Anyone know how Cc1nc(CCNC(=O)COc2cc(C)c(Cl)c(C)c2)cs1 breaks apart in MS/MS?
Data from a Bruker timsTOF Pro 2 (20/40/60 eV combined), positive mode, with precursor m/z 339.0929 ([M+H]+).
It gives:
strong (>30%): 126.0377 [C6H8NS+] 339.0934 [C16H20ClN2O2S+]
medium (5-30%): 85.0110 103.0547 [C8H7+] 114.0376 [C5H8NS+] 125.0298 [C6H7NS+] 139.0316 [C8H8Cl+] 321.0832 [C16H18ClN2OS+]
weak (<5%): 77.0391 [C6H5+] 84.0032 113.0299 [C5H7NS+] 141.0479 [C6H9N2S+] 143.0645 [C6H11N2S+] 155.0642 [C7H11N2S+] 169.0420 [C9H10ClO+] 184.0672 [C8H12N2OS+]
Collision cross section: 186.0
